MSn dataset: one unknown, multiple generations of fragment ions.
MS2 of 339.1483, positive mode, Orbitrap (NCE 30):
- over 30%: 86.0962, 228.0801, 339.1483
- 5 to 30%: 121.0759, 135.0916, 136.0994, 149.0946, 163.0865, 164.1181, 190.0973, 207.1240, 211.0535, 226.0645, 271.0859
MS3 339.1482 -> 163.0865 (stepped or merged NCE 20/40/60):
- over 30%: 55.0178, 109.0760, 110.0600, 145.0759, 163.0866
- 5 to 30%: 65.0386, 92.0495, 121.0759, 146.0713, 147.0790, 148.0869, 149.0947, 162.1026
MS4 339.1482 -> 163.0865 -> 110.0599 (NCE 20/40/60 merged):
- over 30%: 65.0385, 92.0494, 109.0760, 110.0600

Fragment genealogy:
C15H23N4O3S+ -(C6H12N2O2S)-> C9H11N2O+ -(C3H3N)-> C6H8NO+
ADDUCT	[M+H]+
FORMULA	C15H22N4O3S
SMILES	Cc1cc2c(cc1NC(=O)NC1CCCC1)N(C)S(=O)(=O)N2C
